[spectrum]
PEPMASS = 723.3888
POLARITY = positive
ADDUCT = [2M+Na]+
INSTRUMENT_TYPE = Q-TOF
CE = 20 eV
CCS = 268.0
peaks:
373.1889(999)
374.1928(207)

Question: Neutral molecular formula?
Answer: C22H26N2O2
Question: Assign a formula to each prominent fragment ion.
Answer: 373.1889 C22H26N2NaO2+
